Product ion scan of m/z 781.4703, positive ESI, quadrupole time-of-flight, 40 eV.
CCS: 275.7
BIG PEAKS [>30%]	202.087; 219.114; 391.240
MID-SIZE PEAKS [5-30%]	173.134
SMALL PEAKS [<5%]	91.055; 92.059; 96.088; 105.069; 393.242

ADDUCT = [2M+H]+
FORMULA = C25H30N2O2
SMILES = c1c(CN2CCCC2=O)cccc1C(=O)NC(c1ccccc1)C1CCCCC1
